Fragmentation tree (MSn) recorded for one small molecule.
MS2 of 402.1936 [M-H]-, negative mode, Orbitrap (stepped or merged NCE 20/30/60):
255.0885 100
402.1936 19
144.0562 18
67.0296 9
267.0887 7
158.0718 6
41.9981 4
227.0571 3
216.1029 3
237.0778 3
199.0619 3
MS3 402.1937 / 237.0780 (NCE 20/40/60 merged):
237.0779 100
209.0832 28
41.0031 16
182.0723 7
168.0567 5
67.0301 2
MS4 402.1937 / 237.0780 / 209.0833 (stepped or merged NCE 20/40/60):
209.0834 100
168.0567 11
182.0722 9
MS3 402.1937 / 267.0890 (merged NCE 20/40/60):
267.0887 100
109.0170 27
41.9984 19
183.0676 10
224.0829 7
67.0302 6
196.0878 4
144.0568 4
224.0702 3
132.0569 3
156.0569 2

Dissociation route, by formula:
C23H24N5O2-, minus C10H15NO gives C13H9N4O-, minus CO gives C12H9N4-
C23H24N5O2-, minus C9H13N gives C14H11N4O2-
{"formula": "C23H25N5O2", "smiles": "c1(-n2ccnc2)cc(CNC(=O)C2CC(=O)N(c3c(C)cc(C)cc3C)C2)ccn1"}
